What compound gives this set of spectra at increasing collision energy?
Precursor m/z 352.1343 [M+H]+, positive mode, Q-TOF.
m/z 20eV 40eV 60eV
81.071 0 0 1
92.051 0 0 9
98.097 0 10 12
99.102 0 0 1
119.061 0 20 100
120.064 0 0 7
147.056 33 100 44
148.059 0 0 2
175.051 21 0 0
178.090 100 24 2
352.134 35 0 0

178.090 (C7H16NO2S+) dominates at low energy and 119.061 (C7H7N2+) at high energy.
Q: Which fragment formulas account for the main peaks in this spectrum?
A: 178.090 C7H16NO2S+; 175.051 C9H7N2O2+; 147.056 C8H7N2O+; 119.061 C7H7N2+; 98.097 C6H12N+
Q: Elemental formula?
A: C16H21N3O4S
Q: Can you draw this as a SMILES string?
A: CS(=O)(=O)CC1CCN(C(=O)Cn2c(=O)[nH]c3ccccc32)CC1
Q: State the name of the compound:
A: 1-{2-[4-(methanesulfonylmethyl)piperidin-1-yl]-2-oxoethyl}-2,3-dihydro-1H-1,3-benzodiazol-2-one
